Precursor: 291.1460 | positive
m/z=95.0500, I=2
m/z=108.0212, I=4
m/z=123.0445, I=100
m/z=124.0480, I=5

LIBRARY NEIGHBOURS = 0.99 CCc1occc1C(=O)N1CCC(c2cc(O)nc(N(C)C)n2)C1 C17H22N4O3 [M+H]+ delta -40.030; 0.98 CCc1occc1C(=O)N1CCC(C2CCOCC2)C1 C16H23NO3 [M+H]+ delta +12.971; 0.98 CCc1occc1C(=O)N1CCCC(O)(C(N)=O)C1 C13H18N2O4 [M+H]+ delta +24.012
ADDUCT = [M+H]+
CANDIDATE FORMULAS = C14H18N4O3 (+2.9 ppm), C13H23ClN2O3 (-3.4 ppm), C10H22F3N2O2P (+5.6 ppm), C9H18F4N4O2 (+7.4 ppm); 19 CHNOPSFCl formulas within 10 ppm
FORMULA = C14H18N4O3
PRECURSOR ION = C14H19N4O3+
FRAGMENTS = 123.0445 C7H7O2+, 108.0212 C4H2N3O+
SMILES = C1CCC(c2nnc(N)o2)CN1C(=O)c1ccoc1CC
NAME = 5-[1-(2-ethylfuran-3-carbonyl)piperidin-3-yl]-1,3,4-oxadiazol-2-amine
INSTRUMENT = Bruker timsTOF Pro 2
COLLISION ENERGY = 40 eV
CCS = 164.2
